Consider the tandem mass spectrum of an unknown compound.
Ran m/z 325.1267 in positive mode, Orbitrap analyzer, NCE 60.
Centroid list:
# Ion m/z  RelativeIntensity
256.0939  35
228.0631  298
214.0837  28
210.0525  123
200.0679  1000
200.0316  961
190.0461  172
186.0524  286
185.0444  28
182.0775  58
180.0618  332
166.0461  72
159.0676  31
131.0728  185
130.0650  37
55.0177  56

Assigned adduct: [M+H]+. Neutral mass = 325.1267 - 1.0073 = 324.1194 Da.
Of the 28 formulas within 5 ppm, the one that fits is C15H15F3N4O (-1.1 ppm, RDBE 9).
Main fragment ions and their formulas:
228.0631 C11H9F3NO+, loss of C4H7N3
200.0679 C10H9F3N+, loss of C5H7N3O
200.0316 C9H5F3NO+, loss of C6H11N3
186.0524 C9H7F3N+, loss of C6H9N3O
180.0618 C10H8F2N+, loss of C5H8FN3O
For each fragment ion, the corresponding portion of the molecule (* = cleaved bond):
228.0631 *C(=O)N1CCCc2cc(C(F)(F)F)ccc21
200.0679 *N1CCCc2cc(C(F)(F)F)ccc21
Confirmed: O=C(CCn1ccnn1)N1CCCc2cc(C(F)(F)F)ccc21 (C15H15F3N4O).
